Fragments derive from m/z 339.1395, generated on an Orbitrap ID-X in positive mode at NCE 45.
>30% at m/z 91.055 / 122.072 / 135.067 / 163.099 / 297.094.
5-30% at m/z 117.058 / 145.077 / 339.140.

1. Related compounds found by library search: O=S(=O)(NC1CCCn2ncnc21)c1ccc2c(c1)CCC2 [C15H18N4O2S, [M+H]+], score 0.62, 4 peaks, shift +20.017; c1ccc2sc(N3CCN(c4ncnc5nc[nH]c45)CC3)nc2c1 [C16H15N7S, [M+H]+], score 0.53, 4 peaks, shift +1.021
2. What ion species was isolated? [M+H]+
3. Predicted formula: C17H18N6S
4. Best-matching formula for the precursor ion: C17H19N6S+
5. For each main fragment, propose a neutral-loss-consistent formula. 297.094 C14H13N6S+, 91.055 C7H7+
6. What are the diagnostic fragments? 91.055 = benzyl/tropylium
7. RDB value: 12
8. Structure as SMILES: CCCc1cc(-c2nn3c(Cc4ccccc4)nnc3s2)n(C)n1
9. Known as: 3-benzyl-6-(1-methyl-3-propyl-1H-pyrazol-5-yl)[1,2,4]triazolo[3,4-b][1,3,4]thiadiazole
